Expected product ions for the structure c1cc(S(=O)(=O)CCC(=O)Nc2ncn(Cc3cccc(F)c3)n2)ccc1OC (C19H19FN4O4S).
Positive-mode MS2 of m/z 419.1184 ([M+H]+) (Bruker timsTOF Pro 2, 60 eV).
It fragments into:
77.0399 3; 83.0304 7; 97.0118 3; 99.0272 3; 109.0456 99 = C7H6F+; 111.0449 2; 111.9987 3; 123.0451 9; 127.0220 15; 138.0141 3; 155.0168 100; 193.0896 2; 229.0890 2
CCS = 203.8
